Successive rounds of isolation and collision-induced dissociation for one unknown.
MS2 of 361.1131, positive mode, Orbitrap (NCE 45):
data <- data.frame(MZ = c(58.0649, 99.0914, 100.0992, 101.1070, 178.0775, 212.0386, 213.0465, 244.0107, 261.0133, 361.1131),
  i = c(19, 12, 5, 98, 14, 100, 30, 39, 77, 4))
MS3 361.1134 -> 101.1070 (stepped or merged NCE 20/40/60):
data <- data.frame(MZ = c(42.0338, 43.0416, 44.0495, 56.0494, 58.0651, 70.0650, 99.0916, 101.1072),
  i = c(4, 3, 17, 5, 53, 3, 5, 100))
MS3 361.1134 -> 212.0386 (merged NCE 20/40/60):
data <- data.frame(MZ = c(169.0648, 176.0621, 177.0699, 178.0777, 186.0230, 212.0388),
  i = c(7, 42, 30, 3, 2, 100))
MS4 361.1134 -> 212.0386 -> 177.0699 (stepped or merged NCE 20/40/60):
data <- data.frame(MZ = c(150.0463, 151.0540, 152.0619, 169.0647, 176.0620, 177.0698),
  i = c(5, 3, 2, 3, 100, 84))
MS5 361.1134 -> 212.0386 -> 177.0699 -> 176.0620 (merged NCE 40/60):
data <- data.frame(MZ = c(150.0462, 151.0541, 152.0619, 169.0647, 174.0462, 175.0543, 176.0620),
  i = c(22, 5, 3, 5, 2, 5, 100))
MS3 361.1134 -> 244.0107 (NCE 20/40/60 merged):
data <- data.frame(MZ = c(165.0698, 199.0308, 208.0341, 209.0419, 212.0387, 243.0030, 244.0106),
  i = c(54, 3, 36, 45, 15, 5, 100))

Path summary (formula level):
C19H22ClN2OS+ -(C14H9ClOS)-> C5H13N2+
C19H22ClN2OS+ -(C5H13N2OS)-> C14H9Cl+ -(Cl)-> C14H9+ -(H)-> C14H8+
C19H22ClN2OS+ -(C5H13N2O)-> C14H9ClS+
adduct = [M+H]+
formula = C19H21ClN2OS
smiles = CN1CCN(C2Cc3ccccc3[S+]([O-])c3ccc(Cl)cc32)CC1
name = 1-(8-chloro-5-oxido-10,11-dihydrodibenzo[b,f]thiepin-10-yl)-4-methylpiperazine
